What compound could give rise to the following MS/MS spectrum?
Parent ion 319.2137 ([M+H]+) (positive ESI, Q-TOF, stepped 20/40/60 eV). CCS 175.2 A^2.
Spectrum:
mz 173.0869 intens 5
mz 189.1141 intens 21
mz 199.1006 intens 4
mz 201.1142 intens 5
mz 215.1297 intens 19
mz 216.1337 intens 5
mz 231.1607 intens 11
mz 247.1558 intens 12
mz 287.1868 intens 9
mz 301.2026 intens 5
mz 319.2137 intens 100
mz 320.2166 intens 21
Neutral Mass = 318.2056
Precursor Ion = C17H27N4O2+
Fragments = 247.1558 C13H19N4O+; 215.1297 C12H15N4+; 189.1141 C10H13N4+
Formula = C17H26N4O2
Rdbe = 7
Groups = methoxy, nitrile, morpholine
Smiles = CCc1nnc(N2CC(COC)OC(C)(C)C2)c(C#N)c1CC
